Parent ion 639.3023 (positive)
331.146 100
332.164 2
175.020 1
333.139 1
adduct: [2M+Na]+
formula: C16H24N2O2S
instrument: Bruker timsTOF Pro 2
collision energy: 60 eV
ccs: 244.3
